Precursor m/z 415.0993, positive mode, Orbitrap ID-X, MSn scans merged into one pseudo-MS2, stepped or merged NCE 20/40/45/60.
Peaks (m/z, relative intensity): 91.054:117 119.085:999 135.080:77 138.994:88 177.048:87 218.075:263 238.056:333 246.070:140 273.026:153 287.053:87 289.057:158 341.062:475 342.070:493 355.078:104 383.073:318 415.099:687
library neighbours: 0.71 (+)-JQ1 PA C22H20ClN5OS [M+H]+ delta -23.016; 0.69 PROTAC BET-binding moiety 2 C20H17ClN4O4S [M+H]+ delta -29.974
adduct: [M+H]+
candidate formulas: C20H19ClN4O2S (+0.7 ppm), C10H16F6N6O3S (+2.8 ppm), C20H21F3O2S2 (-3.6 ppm); 135 CHNOPSFCl formulas within 5 ppm
formula: C20H19ClN4O2S
fragments: 383.073 C19H16ClN4OS+, 355.078 C18H16ClN4S+, 341.062 C17H14ClN4S+, 246.070 C12H12N3OS+, 218.075 C11H12N3S+, 177.048 C9H9N2S+
neutral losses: CH4O (methanol) to 383.073
class: Organoheterocyclic compounds / Thienodiazepines
groups: ester; methoxy; benzene ring; thiophene; aryl chloride
smiles: COC(=O)CC1N=C(c2ccc(Cl)cc2)c2c(sc(C)c2C)-n2c(C)nnc21
